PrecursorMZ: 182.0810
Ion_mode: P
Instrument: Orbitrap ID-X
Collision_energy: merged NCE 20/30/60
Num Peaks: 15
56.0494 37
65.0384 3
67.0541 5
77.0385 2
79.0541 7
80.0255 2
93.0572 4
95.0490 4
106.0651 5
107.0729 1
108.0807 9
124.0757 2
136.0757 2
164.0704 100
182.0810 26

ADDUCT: [M+H]+
FORMULA: C9H11NO3
SMILES: c1(=O)c(C(=O)O)c(C)cc(C)n1C
